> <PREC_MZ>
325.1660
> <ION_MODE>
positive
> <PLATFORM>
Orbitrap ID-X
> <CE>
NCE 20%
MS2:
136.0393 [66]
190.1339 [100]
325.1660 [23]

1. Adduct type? [M+H]+
2. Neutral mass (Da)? 324.1586
3. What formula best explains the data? C18H20N4O2
4. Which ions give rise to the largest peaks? 190.1339 C11H16N3+; 136.0393 C7H6NO2+
5. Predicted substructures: amide; pyridine; pyrrolidine
6. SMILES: O=C(Cn1ccccc1=O)N1Cc2ncccc2N2CCCC2C1
